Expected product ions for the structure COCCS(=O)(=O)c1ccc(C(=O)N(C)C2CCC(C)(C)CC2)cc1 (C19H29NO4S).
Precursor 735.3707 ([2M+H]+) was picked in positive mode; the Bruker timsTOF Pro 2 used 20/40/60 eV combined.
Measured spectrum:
134.0614 (28, C8H8NO+), 198.0223 (97, C8H8NO3S+), 258.0799 (275, C11H16NO4S+), 368.1895 (999, C19H30NO4S+)
